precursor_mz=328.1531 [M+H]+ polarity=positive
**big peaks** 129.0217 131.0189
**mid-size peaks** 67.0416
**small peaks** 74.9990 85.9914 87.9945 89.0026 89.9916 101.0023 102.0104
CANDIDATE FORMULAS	C14H22ClN5O2 (-1.2 ppm), C9H23Cl2N9 (+1.5 ppm), C13H26ClNO6 (+2.9 ppm), C12H18F5N5 (-7.4 ppm); 39 CHNOPSFCl formulas within 10 ppm
FORMULA	C14H22ClN5O2
SMILES	COCCN1C(=O)NC2CN(Cc3c(Cl)cnn3C)CCC21
INSTRUMENT	Bruker timsTOF Pro 2
COLLISION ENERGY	60 eV
CCS	168.6
